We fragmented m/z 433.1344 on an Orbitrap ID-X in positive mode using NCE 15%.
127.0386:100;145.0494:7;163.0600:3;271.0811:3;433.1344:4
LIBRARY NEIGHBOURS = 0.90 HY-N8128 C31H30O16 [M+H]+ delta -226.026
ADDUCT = [M+H]+
FORMULA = C18H24O12
PRECURSOR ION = C18H25O12+
SMILES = Cc1occc(=O)c1OC1OC(COC(=O)CC(C)(O)CC(=O)O)C(O)C(O)C1O
NAME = Licoagroside B
MAIN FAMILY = Fabaceae
